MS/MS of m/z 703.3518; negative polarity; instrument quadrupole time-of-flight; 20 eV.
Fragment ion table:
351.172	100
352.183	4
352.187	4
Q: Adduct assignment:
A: [2M-H]-
Q: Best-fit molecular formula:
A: C21H24N2O3
Q: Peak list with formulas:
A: 351.172 C21H23N2O3-
